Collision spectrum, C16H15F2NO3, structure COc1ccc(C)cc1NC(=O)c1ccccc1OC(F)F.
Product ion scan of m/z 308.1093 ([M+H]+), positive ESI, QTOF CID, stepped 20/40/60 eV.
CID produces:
| m/z | rel. int. | ion |
|---|---|---|
| 75.024 | 5 |  |
| 95.030 | 32 |  |
| 121.029 | 8 |  |
| 123.026 | 32 |  |
| 171.026 | 100 | C8H5F2O2+ |
| 240.103 | 7 |  |
| 268.098 | 9 | C16H14NO3+ |
| 288.104 | 6 | C16H15FNO3+ |
